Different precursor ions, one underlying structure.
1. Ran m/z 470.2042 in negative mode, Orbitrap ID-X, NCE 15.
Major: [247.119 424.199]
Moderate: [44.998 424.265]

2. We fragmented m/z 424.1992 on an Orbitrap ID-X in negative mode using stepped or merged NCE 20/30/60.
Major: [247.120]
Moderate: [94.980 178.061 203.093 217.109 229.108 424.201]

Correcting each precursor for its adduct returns 425.2060 from 470.2042 as [M+HCOO]-, 425.2065 from 424.1992 as [M-H]-.
Anyone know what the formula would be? C22H27N5O4
Write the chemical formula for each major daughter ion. from the [M-H]- precursor, 247.120 C12H15N4O2-, 229.108 C12H13N4O-, 217.109 C11H13N4O-, 203.093 C10H11N4O-
Structure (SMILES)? C(=O)(Cn1c(N2CCOCC2)nc2cc(C)n(C)c2c1=O)Nc1ccc(OCC)cc1
What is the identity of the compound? 2-[5,6-DIMETHYL-2-(MORPHOLIN-4-YL)-4-OXO-3H,4H,5H-PYRROLO[3,2-D]PYRIMIDIN-3-YL]-N-(4-ETHOXYPHENYL)ACETAMIDE
